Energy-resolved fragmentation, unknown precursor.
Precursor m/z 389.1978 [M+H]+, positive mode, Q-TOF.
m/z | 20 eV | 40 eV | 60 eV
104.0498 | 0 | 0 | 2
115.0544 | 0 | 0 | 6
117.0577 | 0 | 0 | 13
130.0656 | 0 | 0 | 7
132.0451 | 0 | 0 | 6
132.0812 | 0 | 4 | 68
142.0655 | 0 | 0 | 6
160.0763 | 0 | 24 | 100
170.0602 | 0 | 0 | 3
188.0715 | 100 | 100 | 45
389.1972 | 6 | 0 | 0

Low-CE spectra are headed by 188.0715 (C11H10NO2+); high-CE spectra are headed by 160.0763 (C10H10NO+).
{"fragments": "188.0715 C11H10NO2+, 160.0763 C10H10NO+, 132.0812 C9H10N+, 117.0577 C8H7N+", "formula": "C23H24N4O2", "smiles": "N#Cc1ccc(CN2CCN(C(=O)c3ccccc3N3CCCC3=O)CC2)cc1"}
